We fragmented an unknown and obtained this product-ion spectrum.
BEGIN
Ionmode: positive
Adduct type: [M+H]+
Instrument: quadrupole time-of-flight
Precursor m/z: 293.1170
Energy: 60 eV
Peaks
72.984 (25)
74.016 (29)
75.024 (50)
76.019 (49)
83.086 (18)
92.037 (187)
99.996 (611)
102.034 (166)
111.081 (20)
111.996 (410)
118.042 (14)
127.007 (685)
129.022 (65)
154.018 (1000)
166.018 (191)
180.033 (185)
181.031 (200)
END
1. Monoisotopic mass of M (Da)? 292.1091
2. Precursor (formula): C14H18ClN4O+
3. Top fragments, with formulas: 166.018 C7H5ClN3+, 154.018 C6H5ClN3+, 75.024 C6H3+
4. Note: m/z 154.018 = C6H5ClN3+
5. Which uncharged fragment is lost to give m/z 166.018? C7H13NO
6. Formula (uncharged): C14H17ClN4O
7. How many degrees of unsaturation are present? 8
8. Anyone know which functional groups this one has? amide, pyridine, aryl chloride
9. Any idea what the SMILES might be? C=C(C)CC(C)C(=O)NCc1nnc2c(Cl)cccn12
